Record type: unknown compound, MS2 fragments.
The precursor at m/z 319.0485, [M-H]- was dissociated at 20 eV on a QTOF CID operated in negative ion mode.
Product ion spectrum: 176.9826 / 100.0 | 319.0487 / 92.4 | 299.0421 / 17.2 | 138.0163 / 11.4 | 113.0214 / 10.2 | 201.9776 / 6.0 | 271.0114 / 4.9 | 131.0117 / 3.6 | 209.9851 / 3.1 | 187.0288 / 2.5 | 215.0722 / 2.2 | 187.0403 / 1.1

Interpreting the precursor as [M-H]- gives M = 319.0485 + 1.0073, i.e. 320.0558 Da.
Of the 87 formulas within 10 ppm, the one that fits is C11H11F3N4O2S (+0.9 ppm, RDBE 7).
Fragment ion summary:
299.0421 C11H9F2N4O2S-, loss of hydrogen fluoride (FH)
271.0114 C9H5F2N4O2S-, loss of C2H5F
201.9776 C7H2F2NO2S-, loss of C4H8FN3
176.9826 C6H3F2O2S-, loss of C5H7FN4
131.0117 C6H2F3-, loss of C5H8N4O2S
Putative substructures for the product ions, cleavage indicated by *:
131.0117 *c1ccc(F)c(F)c1F
The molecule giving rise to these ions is c1(F)ccc(S(=O)(=O)NCc2nncn2CC)c(F)c1F (C11H11F3N4O2S).
